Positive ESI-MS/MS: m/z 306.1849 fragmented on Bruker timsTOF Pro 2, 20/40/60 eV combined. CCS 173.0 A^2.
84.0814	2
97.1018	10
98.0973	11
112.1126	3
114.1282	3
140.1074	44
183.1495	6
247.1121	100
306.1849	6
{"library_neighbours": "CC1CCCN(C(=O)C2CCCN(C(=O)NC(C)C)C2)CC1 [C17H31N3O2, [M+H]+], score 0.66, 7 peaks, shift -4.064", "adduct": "[M+H]+", "candidate_formulas": "C11H21F2N7O (+0.2 ppm), C13H24F5NO (-0.6 ppm), C13H27N3O3S (+1.0 ppm), C14H20FN7 (+3.9 ppm), C14H28NO4P (+6.6 ppm); 15 CHNOPSFCl formulas within 10 ppm", "formula": "C13H27N3O3S", "fragments": "247.1121 C10H19N2O3S+; 183.1495 C10H19N2O+; 140.1074 C8H14NO+; 98.0973 C6H12N+; 97.1018 C7H13+", "diagnostic_ions": "84.0814 = tetrahydropyridinium (piperidine type)", "smiles": "C1CC(C)C(C)CN1C(=O)NCCS(=O)(=O)NC(C)C"}
